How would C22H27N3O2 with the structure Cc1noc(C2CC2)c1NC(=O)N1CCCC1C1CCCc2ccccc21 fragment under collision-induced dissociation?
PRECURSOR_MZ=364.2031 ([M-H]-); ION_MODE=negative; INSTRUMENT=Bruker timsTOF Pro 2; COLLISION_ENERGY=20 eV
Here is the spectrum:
dominant (> 30 %):
164.060 [C8H8N2O2-], 323.177 [C20H23N2O2-]
intermediate (5–30 %):
96.046 [C5H6NO-], 137.072 [C7H9N2O-], 364.204 [C22H26N3O2-]
minor (≤ 5 %):
124.041, 131.087 [C10H11-], 139.051 [C6H7N2O2-], 198.129 [C14H16N-]
